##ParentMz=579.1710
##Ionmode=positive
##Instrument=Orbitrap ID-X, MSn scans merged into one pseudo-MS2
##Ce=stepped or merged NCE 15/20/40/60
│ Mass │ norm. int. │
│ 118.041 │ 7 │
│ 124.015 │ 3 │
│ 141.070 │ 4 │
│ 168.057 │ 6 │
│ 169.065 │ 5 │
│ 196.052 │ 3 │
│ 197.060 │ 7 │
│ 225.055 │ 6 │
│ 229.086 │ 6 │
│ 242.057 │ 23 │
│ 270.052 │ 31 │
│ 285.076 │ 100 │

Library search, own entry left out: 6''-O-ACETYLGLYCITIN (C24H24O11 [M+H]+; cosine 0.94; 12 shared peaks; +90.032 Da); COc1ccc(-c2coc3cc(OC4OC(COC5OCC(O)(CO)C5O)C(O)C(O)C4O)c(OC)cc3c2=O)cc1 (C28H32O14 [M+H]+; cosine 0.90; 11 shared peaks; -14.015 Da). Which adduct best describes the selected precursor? [M+H]+. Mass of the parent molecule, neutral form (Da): 578.1636. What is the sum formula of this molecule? C27H30O14. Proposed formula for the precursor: C27H31O14+. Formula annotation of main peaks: 285.076 C16H13O5+, 270.052 C15H10O5+, 242.057 C14H10O4+, 225.055 C14H9O3+, 124.015 C6H4O3+. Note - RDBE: 13. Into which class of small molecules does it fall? Phenylpropanoids and polyketides > Isoflavonoids. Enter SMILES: COc1cc2c(=O)c(-c3ccc(O)cc3)coc2cc1OC1OC(COC2OCC(O)C(O)C2O)C(O)C(O)C1O. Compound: 6''-O-xylosyl-glycitin.
